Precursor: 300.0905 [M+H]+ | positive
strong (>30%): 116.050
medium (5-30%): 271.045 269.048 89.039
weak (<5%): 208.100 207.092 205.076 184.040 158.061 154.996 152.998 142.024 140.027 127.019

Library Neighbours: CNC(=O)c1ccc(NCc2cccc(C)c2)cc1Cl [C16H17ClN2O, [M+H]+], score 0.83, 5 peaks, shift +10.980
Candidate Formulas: C9H13F4N5S (+1.5 ppm), C16H14ClN3O (+2.3 ppm), C9H10F5N5O (+8.9 ppm); 39 CHNOPSFCl formulas within 10 ppm
Formula: C16H14ClN3O
Smiles: CNC(=O)c1ccc(NCc2ccc(C#N)cc2)cc1Cl
Name: 2-chloro-4-{[(4-cyanophenyl)methyl]amino}-N-methylbenzamide
Instrument: Bruker timsTOF Pro 2
Collision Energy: 40 eV
Ccs: 176.3
